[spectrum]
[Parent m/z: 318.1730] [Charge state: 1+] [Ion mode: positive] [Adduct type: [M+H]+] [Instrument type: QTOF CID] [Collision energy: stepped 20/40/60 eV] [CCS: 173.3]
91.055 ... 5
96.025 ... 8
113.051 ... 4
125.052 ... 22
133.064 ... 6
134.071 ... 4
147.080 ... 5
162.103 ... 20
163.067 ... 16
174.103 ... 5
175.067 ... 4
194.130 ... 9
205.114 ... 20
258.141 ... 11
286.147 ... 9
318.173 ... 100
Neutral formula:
C16H20FN5O
Please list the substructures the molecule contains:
methoxy, aniline nitrogen, pyridine, pyrrolidine, aryl fluoride
Identify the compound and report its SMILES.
c1ccc(F)c(N2CC(c3nc(COC)n[nH]3)C(C3CC3)C2)n1
